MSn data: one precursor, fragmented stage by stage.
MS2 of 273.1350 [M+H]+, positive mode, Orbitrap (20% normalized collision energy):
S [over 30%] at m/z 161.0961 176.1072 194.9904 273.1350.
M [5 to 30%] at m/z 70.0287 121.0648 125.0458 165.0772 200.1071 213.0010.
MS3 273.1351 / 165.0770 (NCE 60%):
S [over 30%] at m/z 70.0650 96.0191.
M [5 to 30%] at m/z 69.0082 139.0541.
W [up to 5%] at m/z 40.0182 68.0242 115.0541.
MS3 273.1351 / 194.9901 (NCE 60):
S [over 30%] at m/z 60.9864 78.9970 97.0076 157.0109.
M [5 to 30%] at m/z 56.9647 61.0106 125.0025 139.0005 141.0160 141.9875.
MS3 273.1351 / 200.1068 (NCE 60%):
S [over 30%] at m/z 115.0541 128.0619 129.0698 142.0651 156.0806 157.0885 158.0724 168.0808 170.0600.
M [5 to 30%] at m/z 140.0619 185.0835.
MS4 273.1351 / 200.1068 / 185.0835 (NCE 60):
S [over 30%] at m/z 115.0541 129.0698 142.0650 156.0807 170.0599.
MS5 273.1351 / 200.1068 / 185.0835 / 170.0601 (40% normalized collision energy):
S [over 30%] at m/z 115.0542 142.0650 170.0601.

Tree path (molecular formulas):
C14H17N4O2+, minus C7H8O gives C7H9N4O+
Predicted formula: C14H16N4O2
Deduced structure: COc1ccc(C2CCN(C(=O)c3cn[nH]n3)C2)cc1
Compound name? 4-[3-(4-methoxyphenyl)pyrrolidine-1-carbonyl]-1H-1,2,3-triazole
